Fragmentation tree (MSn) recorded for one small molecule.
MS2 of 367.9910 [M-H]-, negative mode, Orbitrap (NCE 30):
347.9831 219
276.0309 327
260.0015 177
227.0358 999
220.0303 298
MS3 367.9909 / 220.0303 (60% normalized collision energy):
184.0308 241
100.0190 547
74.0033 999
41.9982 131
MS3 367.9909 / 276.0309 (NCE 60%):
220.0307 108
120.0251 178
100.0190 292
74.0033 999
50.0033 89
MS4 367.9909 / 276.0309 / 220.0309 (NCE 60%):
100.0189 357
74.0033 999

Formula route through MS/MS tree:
C14H6Cl2F2N5O-, minus Cl2FH3 gives C14H3FN5O-, minus CN2O gives C13H3FN3-
Formula	C14H7Cl2F2N5O
Smiles	c1ccc(F)c(Nc2cc(-n3ncc(Cl)c(Cl)c3=O)ncn2)c1F
Name	4,5-dichloro-2-[6-(2,6-difluoroanilino)-4-pyrimidinyl]-3(2H)-pyridazinone
